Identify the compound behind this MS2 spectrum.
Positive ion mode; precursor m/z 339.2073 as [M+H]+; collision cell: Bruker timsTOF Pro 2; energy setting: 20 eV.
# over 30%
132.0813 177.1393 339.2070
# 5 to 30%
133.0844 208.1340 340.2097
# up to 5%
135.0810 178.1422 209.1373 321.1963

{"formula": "C21H26N2O2", "smiles": "CCN(C(=O)Cc1ccc(C)c(OC)c1)C1CCCc2cccnc21"}
